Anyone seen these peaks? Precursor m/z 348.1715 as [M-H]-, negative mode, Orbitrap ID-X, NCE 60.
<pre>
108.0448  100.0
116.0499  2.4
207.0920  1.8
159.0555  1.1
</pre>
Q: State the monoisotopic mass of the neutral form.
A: 349.1790
Q: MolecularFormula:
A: C21H23N3O2
Q: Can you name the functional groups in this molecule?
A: amide; benzene ring; pyridine; indole; piperidine
Q: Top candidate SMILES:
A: c1(OCC2CCN(C(=O)c3cc4ccccc4[nH]3)CC2)ccnc(C)c1
